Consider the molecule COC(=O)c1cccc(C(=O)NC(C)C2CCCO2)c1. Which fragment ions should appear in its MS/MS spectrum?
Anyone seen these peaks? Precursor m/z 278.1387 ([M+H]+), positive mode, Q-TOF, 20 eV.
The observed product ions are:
strong (>30%): 99.081 163.040 180.066 278.139
medium (5-30%): 81.070 98.097
weak (<5%): 206.081
